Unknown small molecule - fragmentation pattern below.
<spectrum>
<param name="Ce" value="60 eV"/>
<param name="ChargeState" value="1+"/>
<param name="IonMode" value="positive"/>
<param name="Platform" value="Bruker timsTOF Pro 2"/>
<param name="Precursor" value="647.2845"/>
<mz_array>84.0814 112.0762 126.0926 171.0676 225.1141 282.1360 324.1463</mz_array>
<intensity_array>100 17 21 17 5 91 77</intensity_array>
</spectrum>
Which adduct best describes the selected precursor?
[2M+H]+
Which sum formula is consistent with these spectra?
C17H17N5O2
Detected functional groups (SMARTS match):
amide, benzene ring, pyrrolidine
SMILES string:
c1(-c2noc(C3(C)CCN(C(C)=O)C3)n2)ccc2nccnc2c1
